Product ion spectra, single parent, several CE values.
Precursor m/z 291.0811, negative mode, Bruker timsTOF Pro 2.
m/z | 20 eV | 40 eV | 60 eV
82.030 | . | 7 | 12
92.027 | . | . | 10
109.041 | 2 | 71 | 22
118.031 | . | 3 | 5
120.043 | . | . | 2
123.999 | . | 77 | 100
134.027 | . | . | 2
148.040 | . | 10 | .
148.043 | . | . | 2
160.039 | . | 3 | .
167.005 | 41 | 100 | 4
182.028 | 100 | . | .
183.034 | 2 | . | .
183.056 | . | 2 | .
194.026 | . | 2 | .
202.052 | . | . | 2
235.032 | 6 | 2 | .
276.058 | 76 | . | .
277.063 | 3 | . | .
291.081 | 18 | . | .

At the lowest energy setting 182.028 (C8H8NO2S-) is the base peak; at the highest, 123.999 (C6H4OS-) is.
1. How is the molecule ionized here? [M-H]-
2. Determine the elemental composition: C14H16N2O3S
3. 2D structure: Cc1noc(C)c1CNC(=O)c1ccc(S(C)=O)cc1
